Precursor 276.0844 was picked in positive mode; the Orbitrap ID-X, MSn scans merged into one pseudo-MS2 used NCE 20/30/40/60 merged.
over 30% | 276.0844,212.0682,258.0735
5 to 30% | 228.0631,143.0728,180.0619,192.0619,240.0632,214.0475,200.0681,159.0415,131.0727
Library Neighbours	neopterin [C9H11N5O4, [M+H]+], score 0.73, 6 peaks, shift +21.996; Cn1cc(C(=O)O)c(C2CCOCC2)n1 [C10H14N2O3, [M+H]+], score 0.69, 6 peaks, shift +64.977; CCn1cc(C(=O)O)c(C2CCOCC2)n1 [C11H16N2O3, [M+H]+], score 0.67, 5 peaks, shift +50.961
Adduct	[M+H]+
Formula	C12H12F3NO3
Fragments	258.0735 C12H11F3NO2+, 228.0631 C11H9F3NO+, 212.0682 C11H9F3N+
Smiles	c1c(C(F)(F)F)ccc(N2CCOCC2)c1C(=O)O
